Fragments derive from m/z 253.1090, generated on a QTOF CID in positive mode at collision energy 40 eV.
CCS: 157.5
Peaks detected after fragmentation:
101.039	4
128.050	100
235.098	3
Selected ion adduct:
[M+H]+
Empirical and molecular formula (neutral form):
C14H12N4O
Any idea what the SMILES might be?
Cc1c[nH]nc1NC(=O)c1ccc2ccccc2n1
